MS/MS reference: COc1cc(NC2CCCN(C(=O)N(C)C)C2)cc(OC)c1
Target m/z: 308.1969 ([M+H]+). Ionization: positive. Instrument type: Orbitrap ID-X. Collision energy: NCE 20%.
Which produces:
s (> 30 %): 155.1178 [C8H15N2O+] 263.1389 [C14H19N2O3+] 308.1969 [C16H26N3O3+]
m (5–30 %): 72.0443 [C3H6NO+] 101.0709 [C4H9N2O+] 110.0600 [C6H8NO+]
w (≤ 5 %): 84.0807 [C5H10N+] 245.1286 [C14H17N2O2+]
